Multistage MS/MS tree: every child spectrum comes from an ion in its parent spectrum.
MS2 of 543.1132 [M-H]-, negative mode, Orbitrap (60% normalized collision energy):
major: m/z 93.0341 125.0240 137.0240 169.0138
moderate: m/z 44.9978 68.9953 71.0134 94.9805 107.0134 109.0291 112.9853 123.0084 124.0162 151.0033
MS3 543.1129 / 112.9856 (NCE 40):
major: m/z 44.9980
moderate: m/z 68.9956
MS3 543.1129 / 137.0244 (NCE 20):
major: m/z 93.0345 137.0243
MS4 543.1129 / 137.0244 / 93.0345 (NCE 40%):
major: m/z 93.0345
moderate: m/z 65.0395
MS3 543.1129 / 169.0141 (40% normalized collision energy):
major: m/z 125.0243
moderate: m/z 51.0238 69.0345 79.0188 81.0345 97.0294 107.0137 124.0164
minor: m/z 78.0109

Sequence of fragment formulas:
C26H23O13-, minus C19H18O10 gives C7H5O3-, minus CO2 gives C6H5O-
C26H23O13-, minus C19H18O8 gives C7H5O5-
{"formula": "C26H24O13", "class": "Organooxygen compounds / Carbohydrates and carbohydrate conjugates", "smiles": "O=C(OCC1OC(Oc2ccc(O)cc2)C(OC(=O)c2cc(O)c(O)c(O)c2)C(O)C1O)c1ccc(O)cc1", "name": "hyemaloside B"}
